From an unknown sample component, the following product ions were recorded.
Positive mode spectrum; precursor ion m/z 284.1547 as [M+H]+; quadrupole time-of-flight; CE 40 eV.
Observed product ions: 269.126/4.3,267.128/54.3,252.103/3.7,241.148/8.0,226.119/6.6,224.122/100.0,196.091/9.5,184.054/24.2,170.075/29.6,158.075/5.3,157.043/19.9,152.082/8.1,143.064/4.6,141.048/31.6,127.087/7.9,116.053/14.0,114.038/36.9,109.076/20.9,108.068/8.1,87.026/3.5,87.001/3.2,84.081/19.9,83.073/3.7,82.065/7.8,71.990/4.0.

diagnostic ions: 84.081 = tetrahydropyridinium (piperidine type)
formula: C12H21N5OS
groups: aniline nitrogen, urea, piperidine
smiles: s1nc(C(C)(C)C)nc1NC1CCCN(C(N)=O)C1
name: 3-[(3-tert-butyl-1,2,4-thiadiazol-5-yl)amino]piperidine-1-carboxamide
